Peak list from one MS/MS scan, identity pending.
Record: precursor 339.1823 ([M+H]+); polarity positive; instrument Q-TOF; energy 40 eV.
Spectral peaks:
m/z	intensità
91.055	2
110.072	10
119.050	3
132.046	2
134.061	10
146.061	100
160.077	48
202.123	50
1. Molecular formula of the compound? C19H22N4O2
2. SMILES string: Cc1nnccc1NC(=O)C(CC(C)C)N1Cc2ccccc2C1=O
